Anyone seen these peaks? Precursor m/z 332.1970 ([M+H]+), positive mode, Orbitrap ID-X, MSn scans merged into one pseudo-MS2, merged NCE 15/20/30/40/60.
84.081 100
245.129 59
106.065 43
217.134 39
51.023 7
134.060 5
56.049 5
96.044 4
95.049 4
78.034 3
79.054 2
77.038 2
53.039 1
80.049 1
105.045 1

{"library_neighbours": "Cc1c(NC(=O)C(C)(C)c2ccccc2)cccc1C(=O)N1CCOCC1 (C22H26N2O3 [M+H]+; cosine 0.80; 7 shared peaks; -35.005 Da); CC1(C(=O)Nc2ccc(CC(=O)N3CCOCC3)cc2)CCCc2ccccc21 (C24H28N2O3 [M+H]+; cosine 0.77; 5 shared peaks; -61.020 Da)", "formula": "C18H25N3O3", "neutral_losses": "C4H9NO (morpholine) to 245.129", "smiles": "c1cncc(C(C)C(=O)N2CCCCC2C(=O)N2CCOCC2)c1"}
